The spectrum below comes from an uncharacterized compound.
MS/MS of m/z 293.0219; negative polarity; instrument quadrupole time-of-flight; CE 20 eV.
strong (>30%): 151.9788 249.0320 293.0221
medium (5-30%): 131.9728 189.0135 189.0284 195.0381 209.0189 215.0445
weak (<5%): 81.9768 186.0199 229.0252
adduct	[M-H]-
formula	C10H9F3N2O3S
name	1-({[4-(trifluoromethyl)-1,3-thiazol-2-yl]methyl}carbamoyl)cyclopropane-1-carboxylic acid
smiles	O=C(NCc1nc(C(F)(F)F)cs1)C1(C(=O)O)CC1
